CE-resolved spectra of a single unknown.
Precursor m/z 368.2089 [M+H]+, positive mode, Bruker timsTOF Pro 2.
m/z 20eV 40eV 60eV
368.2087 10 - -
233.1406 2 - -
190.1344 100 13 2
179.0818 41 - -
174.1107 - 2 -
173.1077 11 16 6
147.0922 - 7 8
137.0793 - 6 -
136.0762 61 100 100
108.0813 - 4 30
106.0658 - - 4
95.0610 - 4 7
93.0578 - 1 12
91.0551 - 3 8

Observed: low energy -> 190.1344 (C11H16N3+) base peak; high energy -> 136.0762 (C8H10NO+) base peak.
Fragments	190.1344 C11H16N3+; 179.0818 C9H11N2O2+; 173.1077 C11H13N2+; 136.0762 C8H10NO+; 108.0813 C7H10N+; 93.0578 C6H7N+
Formula	C20H25N5O2
Smiles	C12C=C(c3ccnn3C)CC(CC1)N2C(=O)NCc1c(C)cc(C)[nH]c1=O
